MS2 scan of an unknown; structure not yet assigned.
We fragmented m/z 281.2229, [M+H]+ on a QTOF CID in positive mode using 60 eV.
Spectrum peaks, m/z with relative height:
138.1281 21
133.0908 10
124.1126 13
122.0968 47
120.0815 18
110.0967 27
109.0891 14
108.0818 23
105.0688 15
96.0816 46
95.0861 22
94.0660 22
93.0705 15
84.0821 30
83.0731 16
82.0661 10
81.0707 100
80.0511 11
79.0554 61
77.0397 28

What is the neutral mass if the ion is [M+H]+? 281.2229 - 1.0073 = 280.2156 Da.
Against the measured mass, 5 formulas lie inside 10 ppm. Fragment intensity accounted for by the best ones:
C16H28N2O2 +1.9 ppm, 98%
C13H29FN2O3 -2.1 ppm, 28%
C9H25FN8O +7.5 ppm, 39%
We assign C16H28N2O2, which fits the MS/MS peaks best (+1.9 ppm; RDBE = 4).
Consistent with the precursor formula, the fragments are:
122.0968 C8H12N+, loss of C8H17NO2
110.0967 C7H12N+, loss of C9H17NO2
108.0818 C7H10N+, loss of C9H19NO2
96.0816 C6H10N+, loss of C10H19NO2
95.0861 C7H11+, loss of C9H18N2O2
84.0821 C5H10N+, loss of C11H19NO2; tetrahydropyridinium (piperidine type)
81.0707 C6H9+, loss of C10H20N2O2
79.0554 C6H7+, loss of C10H22N2O2
77.0397 C6H5+, loss of C10H24N2O2
Suggested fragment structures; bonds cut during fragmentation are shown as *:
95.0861 *CC1(*)CCCCC1
84.0821 *C1CCN(*)CC1
81.0707 *C1(*)CCCCC1
79.0554 *C1(*)CCCCC1
Compound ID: 1-(4-methoxypiperidine-1-carbonyl)-1-azaspiro[4.5]decane; molecular formula C16H28N2O2; SMILES COC1CCN(C(=O)N2CCCC23CCCCC3)CC1
Remember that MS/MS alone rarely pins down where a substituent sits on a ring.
